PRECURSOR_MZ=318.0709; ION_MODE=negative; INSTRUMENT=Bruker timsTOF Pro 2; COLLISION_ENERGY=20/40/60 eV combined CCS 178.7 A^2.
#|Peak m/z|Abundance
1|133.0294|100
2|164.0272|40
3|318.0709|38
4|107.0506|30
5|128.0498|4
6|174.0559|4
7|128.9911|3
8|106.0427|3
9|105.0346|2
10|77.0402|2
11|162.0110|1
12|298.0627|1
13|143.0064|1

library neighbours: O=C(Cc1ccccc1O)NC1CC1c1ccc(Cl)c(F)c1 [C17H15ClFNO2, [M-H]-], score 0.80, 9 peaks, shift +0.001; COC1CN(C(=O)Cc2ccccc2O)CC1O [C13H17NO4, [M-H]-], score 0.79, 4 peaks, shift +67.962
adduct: [M-H]-
candidate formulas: C17H15ClFNO2 (+2.0 ppm), C10H17F4N3S2 (-5.7 ppm), C19H14NO2P (+6.1 ppm); 66 CHNOPSFCl formulas within 10 ppm
formula: C17H15ClFNO2
smiles: O=C(Cc1ccccc1O)NC1CC1c1c(F)cccc1Cl
name: N-[(1R,2S)-2-(2-chloro-6-fluorophenyl)cyclopropyl]-2-(2-hydroxyphenyl)acetamide
